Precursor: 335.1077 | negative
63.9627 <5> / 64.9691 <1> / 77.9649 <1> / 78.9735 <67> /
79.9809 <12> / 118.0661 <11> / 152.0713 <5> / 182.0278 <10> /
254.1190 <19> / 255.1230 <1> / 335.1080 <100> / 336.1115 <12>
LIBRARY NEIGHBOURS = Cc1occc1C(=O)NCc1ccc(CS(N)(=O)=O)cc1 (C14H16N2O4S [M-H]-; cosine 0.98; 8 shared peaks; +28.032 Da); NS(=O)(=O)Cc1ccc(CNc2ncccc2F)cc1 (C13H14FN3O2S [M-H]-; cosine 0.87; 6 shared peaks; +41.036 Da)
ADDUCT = [M-H]-
CANDIDATE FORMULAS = C16H20N2O4S (+1.8 ppm), C12H24F3O3PS (+4.1 ppm), C9H17FN8O3S (+6.4 ppm), C22H15F3 (+7.1 ppm), C11H18F2N6O2S (-9.0 ppm); 78 CHNOPSFCl formulas within 10 ppm
FORMULA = C16H20N2O4S
SMILES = Cc1oc(C)c(C(=O)NCc2ccc(CS(N)(=O)=O)cc2)c1C
INSTRUMENT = Bruker timsTOF Pro 2
COLLISION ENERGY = 20/40/60 eV combined
CCS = 190.0
